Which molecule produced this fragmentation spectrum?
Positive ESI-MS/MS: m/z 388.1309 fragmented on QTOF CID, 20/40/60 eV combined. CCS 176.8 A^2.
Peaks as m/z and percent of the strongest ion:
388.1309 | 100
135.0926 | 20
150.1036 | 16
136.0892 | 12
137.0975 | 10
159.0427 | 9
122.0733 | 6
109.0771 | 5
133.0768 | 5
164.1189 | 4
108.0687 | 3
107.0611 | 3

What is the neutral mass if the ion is [M+H]+? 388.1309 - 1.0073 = 387.1236 Da.
Mass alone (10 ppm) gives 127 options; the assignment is C17H20F3N3O2S, error +2.0 ppm, RDBE 8.
Proposed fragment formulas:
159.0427 C8H6F3+, loss of C9H15N3O2S
108.0687 C6H8N2+, loss of C11H13F3NO2S
Product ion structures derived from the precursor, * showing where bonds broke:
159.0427 *Cc1cccc(C(F)(F)F)c1
108.0687 *CCc1c(*)cnn1C
The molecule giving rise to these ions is CN(C1CCCc2c1cnn2C)S(=O)(=O)Cc1cccc(C(F)(F)F)c1 (C17H20F3N3O2S).
